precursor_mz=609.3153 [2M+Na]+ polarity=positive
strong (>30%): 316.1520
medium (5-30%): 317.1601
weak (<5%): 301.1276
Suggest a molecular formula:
C16H23NO4
Instrument:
Bruker timsTOF Pro 2
CE:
60 eV
CCS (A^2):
254.7
